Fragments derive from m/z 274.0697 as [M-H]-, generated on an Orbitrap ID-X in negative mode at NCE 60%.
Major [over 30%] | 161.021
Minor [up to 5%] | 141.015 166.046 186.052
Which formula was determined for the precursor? C12H11F3NO3-. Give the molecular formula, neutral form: C12H12F3NO3. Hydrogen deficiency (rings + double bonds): 6. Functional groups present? carboxylic acid, aniline nitrogen, benzene ring, morpholine, trifluoromethyl. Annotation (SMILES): c1(C(=O)O)cc(C(F)(F)F)ccc1N1CCOCC1.
